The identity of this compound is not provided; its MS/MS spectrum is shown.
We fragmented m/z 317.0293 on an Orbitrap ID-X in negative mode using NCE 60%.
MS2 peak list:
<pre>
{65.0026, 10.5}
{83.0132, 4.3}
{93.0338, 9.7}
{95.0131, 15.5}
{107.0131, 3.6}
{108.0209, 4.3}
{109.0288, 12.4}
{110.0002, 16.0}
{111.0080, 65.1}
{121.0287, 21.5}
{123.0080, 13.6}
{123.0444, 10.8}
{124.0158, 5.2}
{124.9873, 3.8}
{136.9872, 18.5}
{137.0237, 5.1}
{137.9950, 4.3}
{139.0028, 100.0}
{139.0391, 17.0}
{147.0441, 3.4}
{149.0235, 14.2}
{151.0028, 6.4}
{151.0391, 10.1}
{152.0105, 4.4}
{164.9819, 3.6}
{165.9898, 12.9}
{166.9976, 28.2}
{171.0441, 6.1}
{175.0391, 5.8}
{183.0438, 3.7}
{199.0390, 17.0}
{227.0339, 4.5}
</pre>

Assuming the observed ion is [M-H]-, M is 317.0293 + 1.0073 = 318.0366 Da.
With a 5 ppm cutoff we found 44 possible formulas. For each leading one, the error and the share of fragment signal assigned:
C9H11N4O7P +0.1 ppm, 99%
C7H13F2N4O4PS +0.8 ppm, 100%
C13H12F2O5S -2.4 ppm, 99%
C15H10O8 -3.1 ppm, 100%
Equal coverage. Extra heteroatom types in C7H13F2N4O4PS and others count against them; C15H10O8 stands (-3.1 ppm, RDBE 11).
Reading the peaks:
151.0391 C8H7O3-, loss of C7H2O5
151.0028 C7H3O4-, loss of C8H6O4; flavonoid A-ring RDA ion (1,3A-)
149.0235 C8H5O3-, loss of C7H4O5
109.0288 C6H5O2-, loss of C9H4O6
108.0209 C6H4O2-, loss of C9H5O6
107.0131 C6H3O2-, loss of C9H6O6
93.0338 C6H5O-, loss of C9H4O7
Identified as Gossypetin (C15H10O8); SMILES: O=c1c(O)c(-c2ccc(O)c(O)c2)oc2c(O)c(O)cc(O)c12
